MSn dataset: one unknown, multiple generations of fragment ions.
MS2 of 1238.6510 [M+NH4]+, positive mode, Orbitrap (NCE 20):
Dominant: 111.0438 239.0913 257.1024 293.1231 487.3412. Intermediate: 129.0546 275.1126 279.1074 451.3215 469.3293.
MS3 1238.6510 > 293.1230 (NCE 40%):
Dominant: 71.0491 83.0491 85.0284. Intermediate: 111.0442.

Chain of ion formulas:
C59H100NO26+ -(C47H79NO18)-> C12H21O8+
Elemental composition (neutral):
C59H96O26
Natural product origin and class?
Terpenoids > Triterpenoids
Deduced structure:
CC1OC(OC2C(O)COC(OC3C(C)OC(OC4C(OC(=O)C56CCC(C)(C)CC5C5=CCC7C8(C)CC(O)C(OC9OC(C)C(O)C(O)C9O)C(C)(CO)C8CCC7(C)C5(C)CC6O)OC(C)C(O)C4O)C(O)C3O)C2O)C(O)C(O)C1O
